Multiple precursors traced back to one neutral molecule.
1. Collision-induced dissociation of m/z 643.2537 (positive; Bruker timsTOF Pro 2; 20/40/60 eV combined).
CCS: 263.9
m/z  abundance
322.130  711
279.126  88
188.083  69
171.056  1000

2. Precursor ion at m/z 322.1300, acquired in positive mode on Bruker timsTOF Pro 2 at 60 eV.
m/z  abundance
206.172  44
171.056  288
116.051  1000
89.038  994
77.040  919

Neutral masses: 321.1232 from 643.2537 as [2M+H]+, 321.1227 from 322.1300 as [M+H]+.
Q: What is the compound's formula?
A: C17H15N5O2
Q: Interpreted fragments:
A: from the [2M+H]+ precursor, 322.130 C17H16N5O2+, 279.126 C16H15N4O+, 188.083 C10H10N3O+, 171.056 C10H7N2O+
Q: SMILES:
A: NC(=O)Nc1ccc(NC(=O)c2ccn(-c3ccccc3)n2)cc1
